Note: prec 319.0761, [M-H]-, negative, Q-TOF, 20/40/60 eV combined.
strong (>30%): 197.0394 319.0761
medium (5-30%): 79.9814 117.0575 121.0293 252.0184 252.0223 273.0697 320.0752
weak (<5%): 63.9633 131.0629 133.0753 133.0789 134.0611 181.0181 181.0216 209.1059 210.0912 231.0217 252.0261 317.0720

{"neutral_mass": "320.0831", "precursor_ion": "C15H15N2O4S-", "fragments": "273.0697 C14H13N2O2S-; 197.0394 C8H9N2O2S-; 181.0216 C8H7NO2S-; 121.0293 C7H5O2-; 79.9814 H2NO2S-", "formula": "C15H16N2O4S", "rdbe": "9", "groups": "amide, sulfonamide, benzene ring, furan", "smiles": "CCc1ccc(C(=O)N2CCc3ccc(S(N)(=O)=O)cc32)o1"}
